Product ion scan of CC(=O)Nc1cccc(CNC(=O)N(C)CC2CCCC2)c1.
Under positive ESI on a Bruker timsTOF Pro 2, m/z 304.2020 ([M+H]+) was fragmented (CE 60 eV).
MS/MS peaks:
77.0389 28
79.0545 27
83.0860 11
89.0387 3
106.0660 100
107.0502 5
148.0764 9
